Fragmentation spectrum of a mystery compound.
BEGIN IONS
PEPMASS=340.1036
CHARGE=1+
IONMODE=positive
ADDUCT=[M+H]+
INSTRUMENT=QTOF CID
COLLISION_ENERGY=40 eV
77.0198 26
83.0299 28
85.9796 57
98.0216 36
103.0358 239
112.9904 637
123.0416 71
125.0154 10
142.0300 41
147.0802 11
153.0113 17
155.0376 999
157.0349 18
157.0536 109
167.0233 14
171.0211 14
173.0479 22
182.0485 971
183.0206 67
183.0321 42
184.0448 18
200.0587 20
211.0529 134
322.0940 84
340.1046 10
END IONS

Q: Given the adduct [M+H]+, what is the neutral mass? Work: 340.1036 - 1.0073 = 339.0963 Da.
70 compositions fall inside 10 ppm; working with C13H17ClF3N3O2 (+0.5 ppm; RDBE 5).
Peak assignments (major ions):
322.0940 C13H16ClF3N3O+, loss of water (H2O)
182.0485 C8H9ClN3+, loss of C5H9F3O2
155.0376 C7H8ClN2+, loss of C6H10F3NO2
112.9904 C4H2ClN2+, loss of C9H16F3NO2
103.0358 C5H5F2+, loss of C8H13ClFN3O2
Annotated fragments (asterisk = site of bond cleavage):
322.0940 *C(C(CC)NC(=O)c1nc(C(C)C)ncc1Cl)C(F)(F)F
155.0376 *c1nc(C(C)C)ncc1Cl
112.9904 *c1ncc(Cl)c(*)n1
Match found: C13H17ClF3N3O2 / FC(F)(F)C(O)C(CC)NC(=O)c1nc(C(C)C)ncc1Cl
